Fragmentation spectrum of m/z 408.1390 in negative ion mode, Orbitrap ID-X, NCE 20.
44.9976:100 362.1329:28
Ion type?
[M+HCOO]-
Which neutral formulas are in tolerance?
C10H26FN5O4S2 (-0.6 ppm), C21H21N3OS (+0.7 ppm), C12H25Cl2F2N5O (+1.0 ppm), C10H21ClF3N7O2 (+2.9 ppm), C9H21F3N7O3P (+3.4 ppm); 43 CHNOPSFCl formulas within 5 ppm
Formula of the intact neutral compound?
C21H21N3OS
Fragmentation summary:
362.1329 C21H20N3OS-
Annotated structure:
CCC(C(=O)Nc1cccc(-c2cn3c(n2)SCC3)c1)c1ccccc1
